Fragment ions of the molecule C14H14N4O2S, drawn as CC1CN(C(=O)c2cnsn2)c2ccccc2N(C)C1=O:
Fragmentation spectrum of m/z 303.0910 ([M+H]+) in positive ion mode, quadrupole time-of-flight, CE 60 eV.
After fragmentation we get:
**Major [30-100%]** 133.0770	158.0724
**Moderate [5-30%]** 112.9814	92.0502	85.9704
**Minor [0-5%]** 119.0612	131.0613	143.0484	190.0442	118.0532	161.0711	132.0691
Ion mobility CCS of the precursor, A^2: 163.8
